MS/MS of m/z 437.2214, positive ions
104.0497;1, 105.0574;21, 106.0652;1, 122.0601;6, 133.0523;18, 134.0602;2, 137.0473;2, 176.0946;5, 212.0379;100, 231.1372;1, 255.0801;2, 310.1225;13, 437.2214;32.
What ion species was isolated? [M+H]+. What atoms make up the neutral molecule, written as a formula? C21H32N4O4S. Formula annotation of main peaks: 310.1225 C14H20N3O3S+; 212.0379 C9H10NO3S+; 176.0946 C10H12N2O+; 133.0523 C8H7NO+; 122.0601 C7H8NO+; 105.0574 C7H7N+. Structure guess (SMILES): Cc1ccc(C(=O)N2CCN(CC(=O)N3CCCCCC3)CC2)cc1NS(C)(=O)=O. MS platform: Orbitrap ID-X. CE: merged NCE 15/20/45/60.
